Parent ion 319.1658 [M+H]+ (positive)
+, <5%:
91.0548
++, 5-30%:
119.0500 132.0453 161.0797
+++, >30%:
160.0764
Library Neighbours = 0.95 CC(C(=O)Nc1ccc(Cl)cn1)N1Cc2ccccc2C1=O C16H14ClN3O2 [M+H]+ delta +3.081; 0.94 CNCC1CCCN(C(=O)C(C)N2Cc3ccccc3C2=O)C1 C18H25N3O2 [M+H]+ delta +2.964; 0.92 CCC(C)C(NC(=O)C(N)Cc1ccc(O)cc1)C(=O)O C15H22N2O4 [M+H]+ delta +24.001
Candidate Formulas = C17H22N2O4 (+1.8 ppm), C15H24F2N2OS (+2.5 ppm), C16H25F2O2P (+7.9 ppm); 33 CHNOPSFCl formulas within 10 ppm
Formula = C17H22N2O4
Smiles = CC(C)CC(NC(=O)C(C)N1Cc2ccccc2C1=O)C(=O)O
Instrument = Bruker timsTOF Pro 2
Collision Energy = 40 eV
Ccs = 263.3
